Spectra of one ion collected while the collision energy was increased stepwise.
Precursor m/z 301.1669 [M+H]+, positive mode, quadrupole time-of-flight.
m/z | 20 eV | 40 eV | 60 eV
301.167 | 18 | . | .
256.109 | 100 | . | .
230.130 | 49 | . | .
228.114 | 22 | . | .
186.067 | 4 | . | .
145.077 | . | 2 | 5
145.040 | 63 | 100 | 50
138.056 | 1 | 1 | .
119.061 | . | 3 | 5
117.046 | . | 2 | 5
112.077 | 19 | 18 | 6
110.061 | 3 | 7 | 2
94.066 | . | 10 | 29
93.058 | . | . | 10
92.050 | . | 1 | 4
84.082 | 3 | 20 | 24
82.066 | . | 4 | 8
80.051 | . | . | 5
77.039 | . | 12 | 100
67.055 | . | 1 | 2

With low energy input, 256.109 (C14H14N3O2+) is the prominent product ion; with high energy input, 77.039 (C6H5+) is.
Fragments	256.109 C14H14N3O2+, 230.130 C13H16N3O+, 228.114 C13H14N3O+, 145.040 C8H5N2O+, 112.077 C6H10NO+, 94.066 C6H8N+, 93.058 C6H7N+, 84.082 C5H10N+
Formula	C16H20N4O2
Smiles	c1(C2CCN(C(=O)NCC)CC2)nc(-c2ccccc2)no1
